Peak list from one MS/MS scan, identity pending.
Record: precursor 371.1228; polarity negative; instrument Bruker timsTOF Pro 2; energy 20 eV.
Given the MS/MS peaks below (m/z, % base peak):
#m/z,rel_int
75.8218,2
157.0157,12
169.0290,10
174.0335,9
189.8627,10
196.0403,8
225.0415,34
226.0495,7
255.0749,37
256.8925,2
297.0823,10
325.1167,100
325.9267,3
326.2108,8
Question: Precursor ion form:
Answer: [M+HCOO]-
Question: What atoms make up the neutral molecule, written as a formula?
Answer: C16H17F3N2O2
Question: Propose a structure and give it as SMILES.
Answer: CC1(O)CCN(C(=O)NCC#Cc2cccc(C(F)(F)F)c2)C1
Question: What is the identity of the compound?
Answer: 3-hydroxy-3-methyl-N-{3-[3-(trifluoromethyl)phenyl]prop-2-yn-1-yl}pyrrolidine-1-carboxamide
